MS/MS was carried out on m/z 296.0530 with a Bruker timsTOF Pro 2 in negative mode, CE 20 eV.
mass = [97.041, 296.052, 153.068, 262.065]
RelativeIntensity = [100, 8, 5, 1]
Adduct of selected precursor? [M-H]-
Assigned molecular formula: C12H15N3O2S2
Which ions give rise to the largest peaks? 153.068 C7H9N2O2-, 97.041 C4H5N2O-
2D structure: Cc1cc(NC(=O)C(C)SCc2csc(C)n2)on1
